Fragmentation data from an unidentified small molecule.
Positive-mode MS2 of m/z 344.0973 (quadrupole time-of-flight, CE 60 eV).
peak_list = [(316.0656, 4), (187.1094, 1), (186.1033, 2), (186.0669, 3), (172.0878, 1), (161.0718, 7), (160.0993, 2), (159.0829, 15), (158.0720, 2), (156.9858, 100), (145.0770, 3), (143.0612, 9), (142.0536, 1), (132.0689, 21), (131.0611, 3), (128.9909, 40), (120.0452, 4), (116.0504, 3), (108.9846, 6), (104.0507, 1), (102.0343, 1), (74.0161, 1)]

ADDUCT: [M+H]+
FORMULA: C18H15ClFN3O
SMILES: Clc1cccc(C(=O)Nc2cccc(-c3nccn3CC)c2)c1F
